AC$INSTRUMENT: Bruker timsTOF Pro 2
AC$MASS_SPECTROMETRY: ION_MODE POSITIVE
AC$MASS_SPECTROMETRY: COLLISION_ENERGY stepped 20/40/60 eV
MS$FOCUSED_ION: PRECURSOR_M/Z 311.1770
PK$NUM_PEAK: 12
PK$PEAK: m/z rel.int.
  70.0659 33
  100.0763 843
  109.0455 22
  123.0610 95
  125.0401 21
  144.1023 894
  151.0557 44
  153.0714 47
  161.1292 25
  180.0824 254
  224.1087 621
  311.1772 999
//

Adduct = [M+H]+
Formula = C16H23FN2O3
Smiles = OC(CN1CCOCC1)CN1CCOc2cccc(F)c2C1
Name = 1-(6-fluoro-2,3,4,5-tetrahydro-1,4-benzoxazepin-4-yl)-3-(morpholin-4-yl)propan-2-ol
